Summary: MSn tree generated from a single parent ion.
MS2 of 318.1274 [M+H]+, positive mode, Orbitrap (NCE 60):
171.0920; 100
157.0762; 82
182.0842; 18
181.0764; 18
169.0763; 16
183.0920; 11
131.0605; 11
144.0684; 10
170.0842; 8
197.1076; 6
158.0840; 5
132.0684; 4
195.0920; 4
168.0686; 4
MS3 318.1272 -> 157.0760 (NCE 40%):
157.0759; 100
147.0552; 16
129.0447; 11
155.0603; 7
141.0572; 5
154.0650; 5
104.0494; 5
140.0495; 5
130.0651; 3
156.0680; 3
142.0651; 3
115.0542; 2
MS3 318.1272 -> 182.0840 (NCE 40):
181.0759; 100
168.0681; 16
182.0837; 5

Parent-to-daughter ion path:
C16H20N3O2S+ -(C6H11NO2S)-> C10H9N2+
C16H20N3O2S+ -(C4H10NO2S)-> C12H10N2+
FORMULA	C16H19N3O2S
SMILES	O=S(=O)(C1CC1)N1CCC(c2ccc3cccnc3n2)CC1
